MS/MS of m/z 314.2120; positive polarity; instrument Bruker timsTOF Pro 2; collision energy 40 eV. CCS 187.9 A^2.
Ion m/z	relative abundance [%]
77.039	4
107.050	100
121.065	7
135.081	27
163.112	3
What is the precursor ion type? [M+H]+
Provide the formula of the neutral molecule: C20H27NO2
Which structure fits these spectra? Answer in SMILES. CCOc1ccc(CNC(C)c2cccc(OC(C)C)c2)cc1
